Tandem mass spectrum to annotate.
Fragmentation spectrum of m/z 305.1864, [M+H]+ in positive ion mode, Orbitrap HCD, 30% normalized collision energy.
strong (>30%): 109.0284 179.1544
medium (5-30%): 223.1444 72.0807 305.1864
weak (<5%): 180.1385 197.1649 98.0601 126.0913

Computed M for [M+H]+: 305.1864 - 1.0073 = 304.1791
5 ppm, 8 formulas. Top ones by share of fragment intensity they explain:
C17H24N2O3 +1.4 ppm, 100%
C12H25ClN6O +4.2 ppm, 35%
C11H25N6O2P +4.8 ppm, 100%
Candidate C17H24N2O3 preferred (+1.4 ppm, RDBE 7); candidates such as C11H25N6O2P achieve the same coverage only with more heteroatom kinds.
Product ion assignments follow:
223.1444 C12H19N2O2+, loss of C5H6O
179.1544 C11H19N2+, loss of C6H6O3
109.0284 C6H5O2+, loss of C11H20N2O
72.0807 C4H10N+, loss of C13H15NO3
Final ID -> c1(C)occc1C(=O)N1CCC(CC(=O)N2CCCC2)CC1 | C17H24N2O3
